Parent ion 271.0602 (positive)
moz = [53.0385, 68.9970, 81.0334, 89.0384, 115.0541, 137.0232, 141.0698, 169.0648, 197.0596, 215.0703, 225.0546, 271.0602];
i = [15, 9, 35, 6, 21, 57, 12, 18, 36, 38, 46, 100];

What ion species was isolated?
[M+H]+
Give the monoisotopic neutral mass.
270.0528
What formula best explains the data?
C15H10O5
Ring/double-bond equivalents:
11
Compound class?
Phenylpropanoids and polyketides > Aurone flavonoids
Biosynthetic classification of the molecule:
Shikimates and Phenylpropanoids > Flavonoids
Any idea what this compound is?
Sulfuretin
Structure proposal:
O=C1C(=Cc2ccc(O)c(O)c2)Oc2cc(O)ccc21
Known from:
Toxicodendron vernicifluum, Dalbergia odorifera and 8 more
Which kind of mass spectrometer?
Orbitrap ID-X, MSn scans merged into one pseudo-MS2
Energy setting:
NCE 20/40/45/60 merged
